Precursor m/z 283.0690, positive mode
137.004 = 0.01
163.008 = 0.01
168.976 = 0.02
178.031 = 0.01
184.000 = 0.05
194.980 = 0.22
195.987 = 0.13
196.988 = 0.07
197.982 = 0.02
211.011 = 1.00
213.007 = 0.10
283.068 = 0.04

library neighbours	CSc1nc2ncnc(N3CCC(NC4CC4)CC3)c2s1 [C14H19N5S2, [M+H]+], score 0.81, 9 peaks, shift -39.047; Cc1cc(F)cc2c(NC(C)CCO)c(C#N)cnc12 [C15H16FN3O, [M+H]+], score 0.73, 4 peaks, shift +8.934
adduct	[M+H]+
neutral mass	282.0609
candidate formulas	C18H12ClF (+2.0 ppm), C11H14N4OS2 (+2.9 ppm), C16H8F2N2O (+4.4 ppm), C6H6F4N8O (+5.9 ppm); 47 CHNOPSFCl formulas within 10 ppm
formula	C11H14N4OS2
fragments	211.011 C7H7N4S2+, 194.980 C6H3N4S2+, 184.000 C6H6N3S2+
smiles	CCC1(O)CN(c2ncnc3nc(SC)sc23)C1
instrument	Bruker timsTOF Pro 2
collision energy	40 eV
ccs	161.1
